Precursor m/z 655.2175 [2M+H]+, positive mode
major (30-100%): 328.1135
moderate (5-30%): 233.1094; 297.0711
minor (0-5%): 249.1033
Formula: C14H18FN3O3S
Smiles: CNS(=O)(=O)c1ccc(N2CCC3(CNC(=O)C3)C2)c(F)c1
Instrument: Bruker timsTOF Pro 2
Collision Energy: 40 eV
Ccs: 225.3
